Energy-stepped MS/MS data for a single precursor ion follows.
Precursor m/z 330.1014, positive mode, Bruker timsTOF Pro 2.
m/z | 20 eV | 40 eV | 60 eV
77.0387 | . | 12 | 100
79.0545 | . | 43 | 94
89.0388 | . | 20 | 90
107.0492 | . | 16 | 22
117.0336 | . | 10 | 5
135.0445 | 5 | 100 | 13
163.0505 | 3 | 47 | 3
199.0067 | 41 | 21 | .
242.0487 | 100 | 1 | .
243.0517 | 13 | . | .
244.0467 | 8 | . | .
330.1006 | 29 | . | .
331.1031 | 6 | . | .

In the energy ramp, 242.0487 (C10H12NO4S+) starts as the base peak and 77.0387 (C6H5+) ends as it.
1. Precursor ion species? [M+H]+
2. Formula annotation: C14H19NO6S
3. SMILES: CN(CC1COCCO1)S(=O)(=O)c1ccc(CC(=O)O)cc1
